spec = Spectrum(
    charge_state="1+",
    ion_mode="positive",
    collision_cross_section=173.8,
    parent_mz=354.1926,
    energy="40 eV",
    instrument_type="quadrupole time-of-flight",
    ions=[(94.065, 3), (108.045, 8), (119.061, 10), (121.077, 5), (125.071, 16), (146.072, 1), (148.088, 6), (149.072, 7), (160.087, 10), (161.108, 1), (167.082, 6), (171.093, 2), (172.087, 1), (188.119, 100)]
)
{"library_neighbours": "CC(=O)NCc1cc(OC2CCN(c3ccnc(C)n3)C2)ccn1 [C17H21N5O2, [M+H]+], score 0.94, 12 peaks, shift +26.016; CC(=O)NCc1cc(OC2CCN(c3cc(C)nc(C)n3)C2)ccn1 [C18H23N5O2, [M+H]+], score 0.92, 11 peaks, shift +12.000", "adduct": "[M+H]+", "neutral_mass": "353.1852", "candidate_formulas": "C19H23N5O2 (+0.4 ppm), C14H29FN3O4P (-7.5 ppm), C16H33ClNO3P (-9.4 ppm); 33 CHNOPSFCl formulas within 10 ppm", "formula": "C19H23N5O2", "fragments": "188.119 C11H14N3+; 125.071 C6H9N2O+; 119.061 C7H7N2+", "rdbe": "11", "smiles": "CC(=O)NCc1cc(OC2CCN(c3ccnc(C4CC4)n3)C2)ccn1", "name": "N-[(4-{[1-(2-cyclopropylpyrimidin-4-yl)pyrrolidin-3-yl]oxy}pyridin-2-yl)methyl]acetamide"}
